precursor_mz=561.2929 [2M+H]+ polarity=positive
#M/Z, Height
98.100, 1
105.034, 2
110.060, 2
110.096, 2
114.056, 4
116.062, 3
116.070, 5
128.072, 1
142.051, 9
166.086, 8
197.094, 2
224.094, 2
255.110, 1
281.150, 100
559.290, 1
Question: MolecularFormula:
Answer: C14H20N2O4
Question: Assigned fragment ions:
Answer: 281.150 C14H21N2O4+, 166.086 C9H12NO2+, 142.051 C6H8NO3+
Question: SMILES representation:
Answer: O=C(Cc1c(CC)noc1CC)N1CCC(C(=O)O)C1
Question: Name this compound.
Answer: 1-[2-(3,5-diethyl-1,2-oxazol-4-yl)acetyl]pyrrolidine-3-carboxylic acid
Question: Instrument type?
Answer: Bruker timsTOF Pro 2
Question: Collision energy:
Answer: stepped 20/40/60 eV
Question: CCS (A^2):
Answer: 225.3
